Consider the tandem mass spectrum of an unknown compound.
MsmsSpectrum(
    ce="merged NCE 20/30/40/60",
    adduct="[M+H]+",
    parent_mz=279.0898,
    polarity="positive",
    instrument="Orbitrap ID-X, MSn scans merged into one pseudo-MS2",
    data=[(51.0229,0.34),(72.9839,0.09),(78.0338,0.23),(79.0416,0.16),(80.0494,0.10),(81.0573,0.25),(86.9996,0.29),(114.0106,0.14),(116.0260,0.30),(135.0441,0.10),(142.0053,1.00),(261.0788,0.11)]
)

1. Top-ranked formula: C14H15ClN2O2
2. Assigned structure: c1(Cl)cc(C(=O)Nc2ccc(CCO)cc2)n(C)c1
